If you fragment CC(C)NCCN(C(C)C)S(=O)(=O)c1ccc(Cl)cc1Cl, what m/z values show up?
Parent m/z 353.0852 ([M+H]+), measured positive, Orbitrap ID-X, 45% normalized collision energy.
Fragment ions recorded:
intense (>30%): 44.050 86.096 208.923 251.966 | moderate (5-30%): 72.081 160.956 | faint (<5%): 172.967 268.992 294.013
